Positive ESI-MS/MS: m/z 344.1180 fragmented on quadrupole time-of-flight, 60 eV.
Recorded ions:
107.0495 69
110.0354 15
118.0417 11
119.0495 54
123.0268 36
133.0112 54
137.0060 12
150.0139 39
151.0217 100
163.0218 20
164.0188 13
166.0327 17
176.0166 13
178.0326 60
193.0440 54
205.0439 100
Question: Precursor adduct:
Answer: [M+H]+
Question: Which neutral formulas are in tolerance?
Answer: C16H17N5O2S (+1.2 ppm), C11H21NO11 (-2.1 ppm), C15H21NO6S (+5.1 ppm), C13H23F2NO3S2 (+5.8 ppm), C13H13N9O3 (-9.9 ppm); 69 CHNOPSFCl formulas within 10 ppm
Question: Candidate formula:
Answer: C16H17N5O2S
Question: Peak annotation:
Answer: 205.0439 C10H9N2OS+; 193.0440 C9H9N2OS+; 178.0326 C9H8NOS+; 176.0166 C9H6NOS+; 119.0495 C8H7O+; 110.0354 C4H4N3O+
Question: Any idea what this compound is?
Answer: N-{4-[4-(propan-2-yloxy)phenyl]-1,3-thiazol-2-yl}-2-(1H-1,2,4-triazol-1-yl)acetamide
Question: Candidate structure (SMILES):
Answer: CC(C)Oc1ccc(-c2csc(NC(=O)Cn3cncn3)n2)cc1
